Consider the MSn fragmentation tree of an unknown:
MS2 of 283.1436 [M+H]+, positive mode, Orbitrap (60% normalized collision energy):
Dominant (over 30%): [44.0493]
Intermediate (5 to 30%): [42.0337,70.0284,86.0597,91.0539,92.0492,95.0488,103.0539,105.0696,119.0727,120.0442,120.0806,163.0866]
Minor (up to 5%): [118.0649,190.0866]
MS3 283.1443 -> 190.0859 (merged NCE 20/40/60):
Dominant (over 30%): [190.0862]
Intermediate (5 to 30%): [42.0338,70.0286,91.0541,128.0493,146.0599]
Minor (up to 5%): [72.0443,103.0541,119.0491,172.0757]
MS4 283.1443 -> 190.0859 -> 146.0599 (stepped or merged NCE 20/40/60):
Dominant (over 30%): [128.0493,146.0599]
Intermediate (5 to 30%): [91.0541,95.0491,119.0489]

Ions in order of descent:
C17H19N2O2+ -(C6H7N)-> C11H12NO2+ -(C2H4O)-> C9H8NO+
FORMULA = C17H18N2O2
SMILES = O=C(Nc1ccccc1)N1CCOCC1c1ccccc1
